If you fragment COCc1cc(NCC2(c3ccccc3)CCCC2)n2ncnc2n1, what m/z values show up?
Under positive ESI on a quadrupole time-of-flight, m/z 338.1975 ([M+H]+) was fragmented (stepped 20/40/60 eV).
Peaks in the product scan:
strong (>30%): 91.0544 [C7H7+] 148.0625 [C6H6N5+] 180.0888 [C7H10N5O+] 338.1981 [C19H24N5O+]
medium (5-30%): 81.0700 [C6H9+] 95.0354 117.0702 [C9H9+]
weak (<5%): 159.1173 [C12H15+]
CCS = 178.4
